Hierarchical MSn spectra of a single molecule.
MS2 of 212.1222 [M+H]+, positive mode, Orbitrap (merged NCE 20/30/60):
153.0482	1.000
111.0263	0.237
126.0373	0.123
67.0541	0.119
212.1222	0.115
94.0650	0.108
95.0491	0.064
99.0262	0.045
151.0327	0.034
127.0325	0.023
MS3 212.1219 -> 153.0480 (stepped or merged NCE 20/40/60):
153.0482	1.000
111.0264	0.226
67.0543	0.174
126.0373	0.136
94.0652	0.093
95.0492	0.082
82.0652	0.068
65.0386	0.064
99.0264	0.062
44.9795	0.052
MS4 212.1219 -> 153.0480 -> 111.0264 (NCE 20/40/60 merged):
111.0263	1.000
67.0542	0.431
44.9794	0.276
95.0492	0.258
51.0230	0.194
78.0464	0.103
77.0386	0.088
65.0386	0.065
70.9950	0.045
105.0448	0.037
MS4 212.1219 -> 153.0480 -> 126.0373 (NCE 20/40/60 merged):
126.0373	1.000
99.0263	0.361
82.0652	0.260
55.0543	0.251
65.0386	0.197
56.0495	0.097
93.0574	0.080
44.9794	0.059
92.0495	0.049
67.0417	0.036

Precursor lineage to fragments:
C10H18N3S+ -(C3H9N)-> C7H9N2S+ -(CH2N2)-> C6H7S+
C10H18N3S+ -(C3H9N)-> C7H9N2S+ -(CHN)-> C6H8NS+
{"formula": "C10H17N3S", "smiles": "CCCNC1CCc2nc(N)sc2C1"}
